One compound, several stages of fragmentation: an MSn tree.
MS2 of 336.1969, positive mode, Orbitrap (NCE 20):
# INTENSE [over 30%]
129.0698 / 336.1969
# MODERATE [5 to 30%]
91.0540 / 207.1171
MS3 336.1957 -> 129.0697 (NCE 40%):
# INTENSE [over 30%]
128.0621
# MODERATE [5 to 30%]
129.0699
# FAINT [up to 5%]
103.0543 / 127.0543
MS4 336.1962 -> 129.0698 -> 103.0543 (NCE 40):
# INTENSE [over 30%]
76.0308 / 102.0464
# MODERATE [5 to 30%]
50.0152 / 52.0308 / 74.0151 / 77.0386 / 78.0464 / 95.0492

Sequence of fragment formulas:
C22H26NO2+ -(C12H17NO2)-> C10H9+ -(C2H2)-> C8H7+
adduct: [M+H]+
formula: C22H25NO2
smiles: O=C(O)C1CCCN(CCC=C(c2ccccc2)c2ccccc2)C1
